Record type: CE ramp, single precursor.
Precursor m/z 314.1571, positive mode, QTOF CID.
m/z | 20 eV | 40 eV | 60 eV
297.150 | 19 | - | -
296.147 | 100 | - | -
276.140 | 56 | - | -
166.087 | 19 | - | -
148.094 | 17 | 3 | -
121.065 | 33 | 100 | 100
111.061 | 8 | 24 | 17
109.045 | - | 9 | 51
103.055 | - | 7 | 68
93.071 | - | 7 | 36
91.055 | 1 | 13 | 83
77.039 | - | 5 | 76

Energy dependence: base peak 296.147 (C16H20F2NO2+) at low CE -> 121.065 (C8H9O+) at high CE.
1. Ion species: [M+H]+
2. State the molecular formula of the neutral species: C16H21F2NO3
3. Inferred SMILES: CC(C(=O)NCC1(O)CCC(F)(F)CC1)c1cccc(O)c1
4. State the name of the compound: N-[(4,4-difluoro-1-hydroxycyclohexyl)methyl]-2-(3-hydroxyphenyl)propanamide
